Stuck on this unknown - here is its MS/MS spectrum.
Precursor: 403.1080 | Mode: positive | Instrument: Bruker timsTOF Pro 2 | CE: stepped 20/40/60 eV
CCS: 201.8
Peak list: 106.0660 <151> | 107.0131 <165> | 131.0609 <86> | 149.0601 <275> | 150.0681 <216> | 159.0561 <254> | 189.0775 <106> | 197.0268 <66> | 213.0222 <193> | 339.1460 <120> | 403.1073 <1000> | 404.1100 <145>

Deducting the [M+H]+ adduct from the precursor gives 403.1080 - 1.0073 = 402.1007 Da.
Elemental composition C18H18N4O5S (+2.3 ppm, RDBE 12), picked from 210 formulas within 10 ppm.
Proposed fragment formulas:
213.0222 C9H9O4S+, loss of C9H10N4O
159.0561 C9H7N2O+, loss of C9H12N2O4S
149.0601 C9H9O2+, loss of C9H10N4O3S
107.0131 C6H3O2+, loss of C12H16N4O3S
106.0660 C7H8N+, loss of C11H11N3O5S
Candidate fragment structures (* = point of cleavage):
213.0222 *S(=O)(=O)c1ccc2c(c1)OCCCO2
149.0601 *c1ccc2c(c1)OCCCO2
106.0660 *Nc1cccc(*)c1C
Pretty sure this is Cc1c(NS(=O)(=O)c2ccc3c(c2)OCCCO3)cccc1-n1cn[nH]c1=O - formula checks out as C18H18N4O5S.
